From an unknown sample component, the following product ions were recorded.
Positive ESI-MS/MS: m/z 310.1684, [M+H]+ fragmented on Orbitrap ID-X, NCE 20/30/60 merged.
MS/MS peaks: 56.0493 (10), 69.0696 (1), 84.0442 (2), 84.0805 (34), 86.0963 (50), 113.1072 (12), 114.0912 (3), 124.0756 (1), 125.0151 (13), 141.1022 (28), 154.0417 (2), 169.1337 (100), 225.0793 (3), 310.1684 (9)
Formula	C16H24ClN3O
Smiles	NC(CCNCc1ccc(Cl)cc1)C(=O)N1CCCCC1
